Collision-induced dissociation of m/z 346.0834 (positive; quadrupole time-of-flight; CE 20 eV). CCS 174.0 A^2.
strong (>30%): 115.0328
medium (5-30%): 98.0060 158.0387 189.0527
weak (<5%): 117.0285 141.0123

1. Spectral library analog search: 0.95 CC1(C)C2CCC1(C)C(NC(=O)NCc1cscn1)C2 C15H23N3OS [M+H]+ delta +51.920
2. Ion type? [M+H]+
3. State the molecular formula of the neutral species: C14H14F3N3O2S
4. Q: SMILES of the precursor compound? FC(F)(F)Oc1ccc(C(C)NC(=O)NCc2cscn2)cc1
